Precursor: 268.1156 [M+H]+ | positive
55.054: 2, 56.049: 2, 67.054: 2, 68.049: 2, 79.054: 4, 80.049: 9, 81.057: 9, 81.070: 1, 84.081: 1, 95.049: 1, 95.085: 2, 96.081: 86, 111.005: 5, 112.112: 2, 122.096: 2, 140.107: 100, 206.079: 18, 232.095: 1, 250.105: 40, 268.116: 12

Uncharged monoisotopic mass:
267.1082
Possible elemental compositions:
C11H16F3NO3 (+0.4 ppm), C9H21N3O2S2 (+3.0 ppm), C14H18FNOS (-3.7 ppm), C14H15F2NO2 (+4.6 ppm), C7H18N5O4P (-4.9 ppm); 8 CHNOPSFCl formulas within 5 ppm
Identify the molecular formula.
C11H16F3NO3
What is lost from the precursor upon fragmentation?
H2O (water) to 250.105
Structure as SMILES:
O=C(O)CCC1CCCN(C(=O)CC(F)(F)F)C1
Which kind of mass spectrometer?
Orbitrap ID-X, MSn scans merged into one pseudo-MS2
Energy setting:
stepped or merged NCE 15/20/40/60
